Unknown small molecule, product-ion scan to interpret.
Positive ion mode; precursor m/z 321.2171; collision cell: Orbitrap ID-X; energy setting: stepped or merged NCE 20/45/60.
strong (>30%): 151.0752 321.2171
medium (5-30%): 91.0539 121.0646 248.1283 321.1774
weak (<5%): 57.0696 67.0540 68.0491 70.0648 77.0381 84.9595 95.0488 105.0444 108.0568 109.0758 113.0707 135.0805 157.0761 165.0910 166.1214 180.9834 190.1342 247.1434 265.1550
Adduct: [M+H]+
Formula: C18H28N2O3
Smiles: COc1cc(CN2CCC(C(=O)NC(C)(C)C)C2)cc(OC)c1
